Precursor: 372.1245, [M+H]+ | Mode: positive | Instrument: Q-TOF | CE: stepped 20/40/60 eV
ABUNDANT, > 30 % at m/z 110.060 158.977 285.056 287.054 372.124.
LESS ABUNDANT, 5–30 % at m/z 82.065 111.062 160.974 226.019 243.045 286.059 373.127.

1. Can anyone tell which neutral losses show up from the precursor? C4H9NO (morpholine) to 285.056
2. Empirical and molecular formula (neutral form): C17H23Cl2N3O2
3. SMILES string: C(CN1CC(NCc2cccc(Cl)c2Cl)CC1=O)N1CCOCC1
